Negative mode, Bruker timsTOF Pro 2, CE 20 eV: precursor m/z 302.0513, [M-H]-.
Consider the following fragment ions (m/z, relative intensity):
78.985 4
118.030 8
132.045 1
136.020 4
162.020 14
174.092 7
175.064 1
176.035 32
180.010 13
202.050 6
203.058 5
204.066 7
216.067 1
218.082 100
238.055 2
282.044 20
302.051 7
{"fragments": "282.044 C12H12NO5S-; 204.066 C11H10NO3-; 203.058 C11H9NO3-; 202.050 C11H8NO3-; 180.010 C8H3FNO3-; 162.020 C8H4NO3-; 118.030 C7H4NO-; 78.985 CH3O2S-", "formula": "C12H14FNO5S", "rdbe": "6", "smiles": "CC(C)(C(=O)Nc1cc(C(=O)O)ccc1F)S(C)(=O)=O"}
